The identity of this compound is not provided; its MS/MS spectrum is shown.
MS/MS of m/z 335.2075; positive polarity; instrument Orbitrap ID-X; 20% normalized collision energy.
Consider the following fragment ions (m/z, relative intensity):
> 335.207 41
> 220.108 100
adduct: [M+H]+
formula: C17H26N4O3
groups: urea; pyridine; morpholine
smiles: CC1CN(C(=O)NCc2cccc(N3CCOCC3)n2)C(C)CO1
